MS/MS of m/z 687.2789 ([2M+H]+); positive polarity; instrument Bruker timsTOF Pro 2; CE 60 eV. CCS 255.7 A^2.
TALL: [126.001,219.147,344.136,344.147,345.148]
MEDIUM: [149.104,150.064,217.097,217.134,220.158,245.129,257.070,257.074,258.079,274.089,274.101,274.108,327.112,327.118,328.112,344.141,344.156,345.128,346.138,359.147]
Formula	C18H21N3O2S
Precursor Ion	C36H43N6O4S2+
Fragments	274.101 C14H16N3OS+, 257.074 C14H13N2OS+, 245.129 C14H17N2O2+, 217.134 C13H17N2O+, 217.097 C12H13N2O2+, 126.001 C5H4NOS+
Rdbe	10
Smiles	Cc1nscc1C(=O)N1CCCc2c(NC(=O)C(C)C)cccc21
Name	2-methyl-N-[1-(3-methyl-1,2-thiazole-4-carbonyl)-1,2,3,4-tetrahydroquinolin-5-yl]propanamide
